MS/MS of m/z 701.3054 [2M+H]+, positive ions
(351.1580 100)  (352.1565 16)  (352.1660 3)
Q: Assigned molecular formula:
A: C18H18N6O2
Q: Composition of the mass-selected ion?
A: C36H37N12O4+
Q: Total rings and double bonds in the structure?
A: 13
Q: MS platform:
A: Bruker timsTOF Pro 2
Q: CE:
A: 20 eV
Q: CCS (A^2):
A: 268.5
